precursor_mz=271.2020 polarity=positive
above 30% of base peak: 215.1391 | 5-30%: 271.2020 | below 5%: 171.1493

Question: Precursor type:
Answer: [M+H]+
Question: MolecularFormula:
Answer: C14H26N2O3
Question: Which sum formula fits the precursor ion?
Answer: C14H27N2O3+
Question: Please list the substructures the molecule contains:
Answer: tertiary amine; carbamate; morpholine
Question: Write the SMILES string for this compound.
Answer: CC(C)(C)OC(=O)N1CC(CCN2CCOCC2)C1
Question: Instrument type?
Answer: Orbitrap ID-X
Question: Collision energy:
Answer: NCE 20%
